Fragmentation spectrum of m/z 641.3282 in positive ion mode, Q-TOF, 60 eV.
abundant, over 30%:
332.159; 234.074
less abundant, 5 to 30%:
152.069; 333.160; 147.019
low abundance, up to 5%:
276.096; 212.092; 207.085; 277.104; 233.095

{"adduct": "[2M+Na]+", "formula": "C15H23N3O4", "fragments": "332.159 C15H23N3NaO4+; 276.096 C11H15N3NaO4+; 152.069 C6H11NNaO2+; 147.019 C7H3N2O2+", "groups": "carboxylic acid; amide; pyrrolidine", "smiles": "CC1(C(=O)O)CCN(C(=O)CCc2nc(C(C)(C)C)no2)C1"}
